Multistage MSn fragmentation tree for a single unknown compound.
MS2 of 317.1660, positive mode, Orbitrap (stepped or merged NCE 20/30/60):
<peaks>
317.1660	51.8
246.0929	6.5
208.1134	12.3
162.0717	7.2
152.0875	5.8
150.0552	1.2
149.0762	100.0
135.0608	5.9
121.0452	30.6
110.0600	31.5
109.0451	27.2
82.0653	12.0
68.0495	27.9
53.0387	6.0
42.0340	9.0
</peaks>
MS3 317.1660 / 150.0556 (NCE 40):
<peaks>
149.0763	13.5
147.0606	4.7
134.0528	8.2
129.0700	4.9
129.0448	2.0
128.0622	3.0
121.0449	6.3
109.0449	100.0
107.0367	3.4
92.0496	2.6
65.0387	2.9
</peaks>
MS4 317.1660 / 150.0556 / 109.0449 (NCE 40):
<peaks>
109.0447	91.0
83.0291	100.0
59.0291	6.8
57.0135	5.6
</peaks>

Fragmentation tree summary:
C18H22FN2O2+, minus C10H14FN gives C8H8NO2+
Which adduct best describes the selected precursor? [M+H]+
What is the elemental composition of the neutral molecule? C18H21FN2O2
Structure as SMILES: Cc1noc(C)c1CN(C)C(=O)C1(c2cccc(F)c2)CCC1
